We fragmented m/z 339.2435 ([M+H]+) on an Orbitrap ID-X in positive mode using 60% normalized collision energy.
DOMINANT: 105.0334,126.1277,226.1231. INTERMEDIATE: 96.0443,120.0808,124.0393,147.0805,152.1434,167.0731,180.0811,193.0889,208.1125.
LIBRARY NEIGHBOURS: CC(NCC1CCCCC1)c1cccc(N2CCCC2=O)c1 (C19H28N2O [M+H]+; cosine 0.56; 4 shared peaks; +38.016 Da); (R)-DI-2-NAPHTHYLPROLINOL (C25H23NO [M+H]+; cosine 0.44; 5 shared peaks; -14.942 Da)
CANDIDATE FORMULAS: C22H30N2O (+1.2 ppm), C12H28F2N8O (+2.4 ppm), C20H35O2P (-3.7 ppm), C12H31FN8S (-4.2 ppm); 8 CHNOPSFCl formulas within 5 ppm
FORMULA: C22H30N2O
FRAGMENTS: 226.1231 C15H16NO+, 208.1125 C15H14N+, 193.0889 C14H11N+, 180.0811 C13H10N+, 167.0731 C12H9N+, 126.1277 C8H16N+, 120.0808 C8H10N+, 105.0334 C7H5O+
RDBE: 9
CLASS: Benzene and substituted derivatives / Phenylbutylamines
GROUPS: alcohol; tertiary amine; benzene ring; pyridine; piperidine
SMILES: CC1CCCC(C)N1CCCC(O)(c1ccccc1)c1ccccn1
NAME: Pirmenol
